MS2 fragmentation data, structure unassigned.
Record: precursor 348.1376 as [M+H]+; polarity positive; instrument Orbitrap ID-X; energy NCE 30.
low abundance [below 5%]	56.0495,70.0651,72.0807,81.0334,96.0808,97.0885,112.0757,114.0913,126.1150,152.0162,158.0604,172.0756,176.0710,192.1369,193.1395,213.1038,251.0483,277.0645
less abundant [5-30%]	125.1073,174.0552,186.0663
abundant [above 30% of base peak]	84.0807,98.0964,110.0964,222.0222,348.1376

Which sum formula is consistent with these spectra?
C17H21N3O3S
SMILES:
n1c(-c2ccc(S(=O)(=O)N3CC(N4CCCC4)C3)cc2)coc1C
